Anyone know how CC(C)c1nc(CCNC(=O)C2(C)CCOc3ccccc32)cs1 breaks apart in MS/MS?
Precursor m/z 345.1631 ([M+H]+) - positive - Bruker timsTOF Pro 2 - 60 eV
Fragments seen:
77.039   0.02 [C6H5+]; 91.055   1.00 [C7H7+]; 107.050   0.10 [C7H7O+]
119.086   0.14 [C9H11+]; 129.070   0.03 [C10H9+]; 132.058   0.06 [C9H8O+]
147.081   0.28 [C10H11O+]
